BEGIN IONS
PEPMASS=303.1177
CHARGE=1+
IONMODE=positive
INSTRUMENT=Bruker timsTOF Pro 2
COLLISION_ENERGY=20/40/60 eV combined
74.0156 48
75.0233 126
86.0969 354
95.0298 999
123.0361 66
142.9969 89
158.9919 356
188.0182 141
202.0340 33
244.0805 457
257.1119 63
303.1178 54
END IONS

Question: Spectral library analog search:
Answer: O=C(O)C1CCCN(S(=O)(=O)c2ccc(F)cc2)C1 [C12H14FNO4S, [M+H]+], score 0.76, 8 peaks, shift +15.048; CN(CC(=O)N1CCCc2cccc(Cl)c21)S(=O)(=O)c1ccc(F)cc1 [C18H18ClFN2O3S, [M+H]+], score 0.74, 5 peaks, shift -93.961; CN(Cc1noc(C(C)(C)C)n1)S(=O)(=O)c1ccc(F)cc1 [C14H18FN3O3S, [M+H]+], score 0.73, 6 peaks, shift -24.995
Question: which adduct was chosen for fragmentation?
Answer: [M+H]+
Question: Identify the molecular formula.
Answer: C13H19FN2O3S
Question: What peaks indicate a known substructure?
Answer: 86.0969 = leucine/isoleucine immonium
Question: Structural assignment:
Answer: CNC(=O)C(CC(C)C)NS(=O)(=O)c1ccc(F)cc1
